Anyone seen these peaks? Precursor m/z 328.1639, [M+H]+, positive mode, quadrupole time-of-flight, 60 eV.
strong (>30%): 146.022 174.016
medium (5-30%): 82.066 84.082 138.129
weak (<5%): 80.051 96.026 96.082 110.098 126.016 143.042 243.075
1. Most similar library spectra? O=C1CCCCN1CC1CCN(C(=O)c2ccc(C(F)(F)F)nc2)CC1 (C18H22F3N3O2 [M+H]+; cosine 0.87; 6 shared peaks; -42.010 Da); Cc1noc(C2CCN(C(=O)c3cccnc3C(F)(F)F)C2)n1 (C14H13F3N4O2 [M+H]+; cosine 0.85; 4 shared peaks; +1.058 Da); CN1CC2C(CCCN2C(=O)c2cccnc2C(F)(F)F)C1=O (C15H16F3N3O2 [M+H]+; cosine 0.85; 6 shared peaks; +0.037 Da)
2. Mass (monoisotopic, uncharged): 327.1558
3. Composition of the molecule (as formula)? C16H20F3N3O
4. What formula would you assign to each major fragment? 243.075 C11H10F3N2O+, 174.016 C7H3F3NO+, 146.022 C6H3F3N+, 138.129 C9H16N+, 96.082 C6H10N+, 84.082 C5H10N+, 82.066 C5H8N+
5. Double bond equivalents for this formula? 7
6. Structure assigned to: N-[1-(cyclopropylmethyl)piperidin-4-yl]-6-(trifluoromethyl)pyridine-3-carboxamide
7. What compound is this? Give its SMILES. C1(NC(=O)c2ccc(C(F)(F)F)nc2)CCN(CC2CC2)CC1
